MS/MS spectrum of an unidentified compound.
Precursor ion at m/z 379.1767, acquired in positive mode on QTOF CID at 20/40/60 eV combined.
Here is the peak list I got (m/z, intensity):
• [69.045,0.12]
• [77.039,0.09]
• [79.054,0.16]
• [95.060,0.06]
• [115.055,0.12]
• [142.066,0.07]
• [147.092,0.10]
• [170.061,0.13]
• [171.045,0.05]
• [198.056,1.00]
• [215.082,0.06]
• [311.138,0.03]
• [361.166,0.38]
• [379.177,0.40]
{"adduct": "[M+H]+", "formula": "C21H22N4O3", "smiles": "O=C(NC1CC(Cn2cccn2)CC1O)c1ccccc1Oc1cccnc1", "name": "rac-N-[(1R,2R)-2-hydroxy-4-[(1H-pyrazol-1-yl)methyl]cyclopentyl]-2-(pyridin-3-yloxy)benzamide"}
